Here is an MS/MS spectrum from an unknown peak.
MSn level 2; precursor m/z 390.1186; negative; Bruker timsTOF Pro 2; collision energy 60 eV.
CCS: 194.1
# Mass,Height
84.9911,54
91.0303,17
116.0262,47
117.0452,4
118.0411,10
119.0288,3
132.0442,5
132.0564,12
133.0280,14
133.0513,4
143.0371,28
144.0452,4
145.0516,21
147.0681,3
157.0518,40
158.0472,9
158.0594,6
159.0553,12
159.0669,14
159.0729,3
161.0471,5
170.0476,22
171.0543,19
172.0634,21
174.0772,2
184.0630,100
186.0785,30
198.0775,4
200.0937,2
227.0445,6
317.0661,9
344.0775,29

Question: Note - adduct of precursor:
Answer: [M-H]-
Question: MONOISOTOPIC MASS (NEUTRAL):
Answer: 391.1256
Question: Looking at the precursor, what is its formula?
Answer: C18H15F3N5O2-
Question: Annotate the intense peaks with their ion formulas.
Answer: 184.0630 C9H6N5-, 157.0518 C8H5N4-, 84.9911 CF3O-
Question: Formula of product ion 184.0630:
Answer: C9H6N5-
Question: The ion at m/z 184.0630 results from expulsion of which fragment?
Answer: C9H9F3O2
Question: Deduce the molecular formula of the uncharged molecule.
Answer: C18H16F3N5O2
Question: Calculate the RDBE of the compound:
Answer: 12
Question: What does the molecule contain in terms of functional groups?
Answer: benzene ring, pyridine, morpholine, pyrimidine, trifluoromethyl
Question: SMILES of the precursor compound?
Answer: Nc1ccc2c(N3CCOC(c4cccc(OC(F)(F)F)c4)C3)ncnc2n1
Question: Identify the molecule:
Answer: 4-{2-[3-(trifluoromethoxy)phenyl]morpholin-4-yl}pyrido[2,3-d]pyrimidin-7-amine
